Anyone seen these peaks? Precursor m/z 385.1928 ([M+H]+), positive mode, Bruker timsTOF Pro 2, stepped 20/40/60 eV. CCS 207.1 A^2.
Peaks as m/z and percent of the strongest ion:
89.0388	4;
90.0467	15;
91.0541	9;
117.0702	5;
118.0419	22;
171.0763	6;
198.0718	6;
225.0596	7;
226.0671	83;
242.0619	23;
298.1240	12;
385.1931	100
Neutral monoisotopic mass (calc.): 384.1849. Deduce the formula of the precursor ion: C22H26FN2O3+. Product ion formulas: 298.1240 C18H17FNO2+, 242.0619 C14H9FNO2+, 226.0671 C14H9FNO+, 118.0419 C8H6O+, 90.0467 C7H6+. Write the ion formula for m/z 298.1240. C18H17FNO2+. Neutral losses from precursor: C4H9NO (morpholine) to 298.1240. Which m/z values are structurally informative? 91.0541 = benzyl/tropylium. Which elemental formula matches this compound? C22H25FN2O3. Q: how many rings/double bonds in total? 11. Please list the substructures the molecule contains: amide, tertiary amine, benzene ring, morpholine, aryl fluoride. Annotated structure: O=C(Nc1cc(F)ccc1OCC1CC1)c1ccc(CN2CCOCC2)cc1. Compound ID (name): N-[2-(cyclopropylmethoxy)-5-fluorophenyl]-4-[(morpholin-4-yl)methyl]benzamide.
